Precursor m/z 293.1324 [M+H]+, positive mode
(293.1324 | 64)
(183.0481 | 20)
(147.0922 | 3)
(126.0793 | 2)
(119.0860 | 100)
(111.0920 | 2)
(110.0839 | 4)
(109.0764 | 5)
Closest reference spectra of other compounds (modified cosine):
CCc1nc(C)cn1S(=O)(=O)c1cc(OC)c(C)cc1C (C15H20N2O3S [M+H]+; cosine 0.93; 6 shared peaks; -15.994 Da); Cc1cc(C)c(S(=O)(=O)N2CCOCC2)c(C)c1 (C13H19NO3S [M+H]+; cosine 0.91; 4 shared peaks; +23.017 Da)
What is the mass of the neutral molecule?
292.1245
Formula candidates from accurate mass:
C23H16 (-0.3 ppm), C8H20N8S2 (-0.4 ppm), C15H20N2O2S (+2.0 ppm), C7H19ClF2N6O2 (+8.6 ppm), C15H17FN2O3 (+9.6 ppm); 29 CHNOPSFCl formulas within 10 ppm
What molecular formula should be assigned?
C15H20N2O2S
Annotated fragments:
183.0481 C9H11O2S+, 119.0860 C9H11+, 109.0764 C6H9N2+
Structure, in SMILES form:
CCc1nc(C)cn1S(=O)(=O)c1ccc(C)c(C)c1C
Which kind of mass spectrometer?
Bruker timsTOF Pro 2
Which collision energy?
20 eV
CCS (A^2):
165.6
